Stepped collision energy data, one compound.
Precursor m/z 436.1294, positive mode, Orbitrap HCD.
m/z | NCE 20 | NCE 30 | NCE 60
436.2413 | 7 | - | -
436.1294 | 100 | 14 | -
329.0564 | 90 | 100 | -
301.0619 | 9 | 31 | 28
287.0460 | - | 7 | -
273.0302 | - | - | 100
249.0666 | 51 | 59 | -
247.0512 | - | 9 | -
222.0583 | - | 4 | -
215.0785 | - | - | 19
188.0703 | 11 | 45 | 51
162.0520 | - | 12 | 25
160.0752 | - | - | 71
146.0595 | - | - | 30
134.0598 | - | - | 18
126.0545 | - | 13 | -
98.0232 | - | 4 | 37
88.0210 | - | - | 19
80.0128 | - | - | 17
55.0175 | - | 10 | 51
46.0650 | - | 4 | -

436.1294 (C21H21F3N3O2S+) dominates at low energy and 273.0302 (C11H8F3N2OS+) at high energy.
ADDUCT: [M+H]+
FORMULA: C21H20F3N3O2S
SMILES: CCN1C(=O)C(CC(=O)Nc2cccc(C)c2)SC1=Nc1cccc(C(F)(F)F)c1
